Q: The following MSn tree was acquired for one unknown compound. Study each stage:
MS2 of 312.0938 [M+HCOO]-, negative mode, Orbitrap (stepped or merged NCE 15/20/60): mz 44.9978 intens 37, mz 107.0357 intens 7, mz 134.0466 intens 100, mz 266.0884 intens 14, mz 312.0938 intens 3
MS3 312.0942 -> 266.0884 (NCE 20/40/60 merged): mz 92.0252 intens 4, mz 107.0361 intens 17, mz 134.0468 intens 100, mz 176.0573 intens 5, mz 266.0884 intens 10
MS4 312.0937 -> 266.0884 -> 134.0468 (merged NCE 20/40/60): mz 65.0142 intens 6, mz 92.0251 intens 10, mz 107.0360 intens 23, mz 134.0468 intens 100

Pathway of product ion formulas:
C11H14N5O6- -(CH2O2)-> C10H12N5O4- -(C5H8O4)-> C5H4N5-
Q: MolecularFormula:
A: C10H13N5O4
Q: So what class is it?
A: Nucleosides, nucleotides, and analogues > Purine nucleosides
Q: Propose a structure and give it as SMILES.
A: Nc1ncnc2c1ncn2C1OC(CO)C(O)C1O
